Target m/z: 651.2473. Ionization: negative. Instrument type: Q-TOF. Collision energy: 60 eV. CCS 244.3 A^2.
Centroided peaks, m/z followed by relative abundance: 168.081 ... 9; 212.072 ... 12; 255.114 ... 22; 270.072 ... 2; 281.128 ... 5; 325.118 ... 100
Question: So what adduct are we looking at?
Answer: [2M-H]-
Question: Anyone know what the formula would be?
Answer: C18H18N2O4
Question: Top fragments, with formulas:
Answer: 325.118 C18H17N2O4-; 255.114 C15H15N2O2-; 168.081 C12H10N-
Question: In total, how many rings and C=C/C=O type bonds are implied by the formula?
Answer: 11
Question: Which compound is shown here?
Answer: 4-(2-methyl-6-phenylpyridine-3-carbonyl)morpholine-2-carboxylic acid
Question: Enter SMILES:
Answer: Cc1nc(-c2ccccc2)ccc1C(=O)N1CCOC(C(=O)O)C1
